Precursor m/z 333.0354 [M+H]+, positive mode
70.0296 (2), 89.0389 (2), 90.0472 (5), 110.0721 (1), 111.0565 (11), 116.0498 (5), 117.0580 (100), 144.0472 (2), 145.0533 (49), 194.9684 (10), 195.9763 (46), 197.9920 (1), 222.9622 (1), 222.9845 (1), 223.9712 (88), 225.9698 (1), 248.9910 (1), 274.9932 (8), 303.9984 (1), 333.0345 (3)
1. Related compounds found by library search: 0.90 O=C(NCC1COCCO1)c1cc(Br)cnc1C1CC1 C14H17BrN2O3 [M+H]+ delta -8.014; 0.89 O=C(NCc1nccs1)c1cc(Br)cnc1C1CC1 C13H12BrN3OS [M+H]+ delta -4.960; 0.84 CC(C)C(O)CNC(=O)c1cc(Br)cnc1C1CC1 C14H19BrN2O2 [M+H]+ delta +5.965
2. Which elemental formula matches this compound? C14H13BrN4O
3. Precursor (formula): C14H14BrN4O+
4. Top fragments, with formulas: 223.9712 C9H7BrNO+, 195.9763 C8H7BrN+, 117.0580 C8H7N+
5. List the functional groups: amide, pyridine, pyrimidine, aryl bromide
6. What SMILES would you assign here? Cc1nccc(NC(=O)c2cc(Br)cnc2C2CC2)n1
7. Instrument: Bruker timsTOF Pro 2
8. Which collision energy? 40 eV
9. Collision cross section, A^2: 173.1
